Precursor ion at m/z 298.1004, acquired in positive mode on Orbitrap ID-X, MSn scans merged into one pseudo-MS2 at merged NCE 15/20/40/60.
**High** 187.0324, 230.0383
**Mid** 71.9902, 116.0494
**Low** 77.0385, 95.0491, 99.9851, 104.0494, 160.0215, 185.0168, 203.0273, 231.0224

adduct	[M+H]+
neutral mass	297.0936
formula	C16H15N3OS
fragments	230.0383 C11H8N3OS+, 203.0273 C10H7N2OS+, 77.0385 C6H5+
diagnostic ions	77.0385 = phenyl
smiles	CC(C)=CCn1cnc2c(-c3ccccc3)nsc2c1=O
